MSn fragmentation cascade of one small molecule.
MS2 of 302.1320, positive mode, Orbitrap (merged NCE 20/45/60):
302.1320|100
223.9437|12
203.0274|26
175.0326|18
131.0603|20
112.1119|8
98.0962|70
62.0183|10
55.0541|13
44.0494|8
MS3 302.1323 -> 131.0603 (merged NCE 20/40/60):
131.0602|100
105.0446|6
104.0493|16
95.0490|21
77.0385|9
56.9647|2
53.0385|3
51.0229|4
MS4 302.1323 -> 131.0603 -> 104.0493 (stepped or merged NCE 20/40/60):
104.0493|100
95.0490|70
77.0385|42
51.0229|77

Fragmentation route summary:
C16H20N3OS+ -(C8H13NOS)-> C8H7N2+ -(CHN)-> C7H6N+
Ion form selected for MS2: [M+H]+
Give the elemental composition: C16H19N3OS
What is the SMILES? O=C(CSc1ncnc2ccccc12)N1CCCCCC1
